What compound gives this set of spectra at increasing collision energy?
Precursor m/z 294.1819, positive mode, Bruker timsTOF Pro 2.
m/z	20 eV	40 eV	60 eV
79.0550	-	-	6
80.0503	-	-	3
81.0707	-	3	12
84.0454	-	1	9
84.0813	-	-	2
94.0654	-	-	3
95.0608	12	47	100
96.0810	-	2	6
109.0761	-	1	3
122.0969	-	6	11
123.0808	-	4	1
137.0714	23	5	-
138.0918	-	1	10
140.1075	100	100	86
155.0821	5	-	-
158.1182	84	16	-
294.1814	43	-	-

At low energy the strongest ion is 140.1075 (C8H14NO+), but at high energy 95.0608 (C5H7N2+) outgrows it.
- What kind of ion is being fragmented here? [M+H]+
- Product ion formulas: 158.1182 C8H16NO2+; 140.1075 C8H14NO+; 138.0918 C8H12NO+; 137.0714 C7H9N2O+; 122.0969 C8H12N+; 95.0608 C5H7N2+; 81.0707 C6H9+
- Provide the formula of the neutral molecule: C15H23N3O3
- Any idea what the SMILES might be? Cn1cc(CCC(=O)N2CCCCC2CCC(=O)O)cn1
